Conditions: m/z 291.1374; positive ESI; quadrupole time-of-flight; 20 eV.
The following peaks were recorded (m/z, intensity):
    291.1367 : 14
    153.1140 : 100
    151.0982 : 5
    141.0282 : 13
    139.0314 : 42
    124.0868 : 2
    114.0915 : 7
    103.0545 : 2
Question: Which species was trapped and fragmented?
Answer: [M+H]+
Question: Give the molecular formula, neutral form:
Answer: C15H19ClN4
Question: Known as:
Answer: 1-[1-(4-chlorophenyl)ethyl]-3-(4H-1,2,4-triazol-3-yl)piperidine
Question: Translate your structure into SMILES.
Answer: CC(c1ccc(Cl)cc1)N1CCCC(c2nnc[nH]2)C1
